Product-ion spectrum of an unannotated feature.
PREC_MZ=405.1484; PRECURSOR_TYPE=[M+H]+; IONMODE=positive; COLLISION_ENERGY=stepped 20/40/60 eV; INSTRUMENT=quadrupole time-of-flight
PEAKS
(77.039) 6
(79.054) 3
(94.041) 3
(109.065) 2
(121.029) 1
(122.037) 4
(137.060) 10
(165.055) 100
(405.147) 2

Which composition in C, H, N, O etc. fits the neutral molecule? C20H24N2O5S. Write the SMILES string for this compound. COc1ccc(C(=O)N2CCN(S(=O)(=O)c3ccc(C)cc3)CC2)cc1OC.
